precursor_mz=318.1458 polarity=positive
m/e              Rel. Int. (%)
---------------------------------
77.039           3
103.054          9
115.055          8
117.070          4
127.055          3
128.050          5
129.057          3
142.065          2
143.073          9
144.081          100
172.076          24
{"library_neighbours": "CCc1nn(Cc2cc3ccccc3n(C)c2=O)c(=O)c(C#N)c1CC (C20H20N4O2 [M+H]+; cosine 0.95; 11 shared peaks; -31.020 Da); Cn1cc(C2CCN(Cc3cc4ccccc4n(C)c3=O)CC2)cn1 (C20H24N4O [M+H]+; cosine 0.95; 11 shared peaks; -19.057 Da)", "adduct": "[M+H]+", "formula": "C16H19N3O4", "smiles": "Cn1c(=O)c(CNC(=O)NCCCC(=O)O)cc2ccccc21", "name": "4-({[(1-methyl-2-oxo-1,2-dihydroquinolin-3-yl)methyl]carbamoyl}amino)butanoic acid", "instrument": "Bruker timsTOF Pro 2", "collision_energy": "60 eV", "ccs": "173.2"}
